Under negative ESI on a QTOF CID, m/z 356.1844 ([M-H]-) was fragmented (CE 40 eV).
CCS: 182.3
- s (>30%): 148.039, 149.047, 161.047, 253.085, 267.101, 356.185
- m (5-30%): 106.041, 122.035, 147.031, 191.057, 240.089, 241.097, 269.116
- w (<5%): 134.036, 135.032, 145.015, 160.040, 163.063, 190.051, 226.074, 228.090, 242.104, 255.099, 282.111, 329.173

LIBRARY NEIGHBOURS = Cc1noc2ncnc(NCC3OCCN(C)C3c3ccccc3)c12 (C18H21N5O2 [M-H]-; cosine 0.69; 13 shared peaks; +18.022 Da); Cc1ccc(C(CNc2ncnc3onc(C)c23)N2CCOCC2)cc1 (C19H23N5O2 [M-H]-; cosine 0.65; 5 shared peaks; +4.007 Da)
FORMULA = C17H23N7O2
FRAGMENTS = 269.116 C13H13N6O-, 267.101 C13H11N6O-, 253.085 C12H9N6O-, 161.047 C7H5N4O-, 149.047 C6H5N4O-
NEUTRAL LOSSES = C4H9NO (morpholine) to 269.116
SMILES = CCN1CCOC(CNc2ncnc3onc(C)c23)C1c1cnn(C)c1
